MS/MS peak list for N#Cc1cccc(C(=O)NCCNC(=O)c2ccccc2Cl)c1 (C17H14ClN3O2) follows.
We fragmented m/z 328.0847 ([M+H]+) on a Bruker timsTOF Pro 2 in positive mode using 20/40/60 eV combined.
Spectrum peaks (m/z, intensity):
75.0231 ... 7
102.0348 ... 5
111.0001 ... 43
130.0293 ... 7
138.9954 ... 100
172.0872 ... 4
173.0714 ... 14
181.0530 ... 5
182.0373 ... 5
328.0848 ... 3
